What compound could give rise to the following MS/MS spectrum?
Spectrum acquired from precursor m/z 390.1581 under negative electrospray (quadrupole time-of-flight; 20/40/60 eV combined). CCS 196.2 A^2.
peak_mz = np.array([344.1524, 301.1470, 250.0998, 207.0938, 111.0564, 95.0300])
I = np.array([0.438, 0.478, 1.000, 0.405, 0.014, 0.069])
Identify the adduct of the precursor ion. [M+HCOO]-. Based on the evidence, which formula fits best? C17H20FN5O2. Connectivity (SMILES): C1CN(C(=O)c2cccc(F)c2)CCN1C(=O)NCc1cn[nH]c1C. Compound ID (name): 4-(3-fluorobenzoyl)-N-[(3-methyl-1H-pyrazol-4-yl)methyl]piperazine-1-carboxamide.
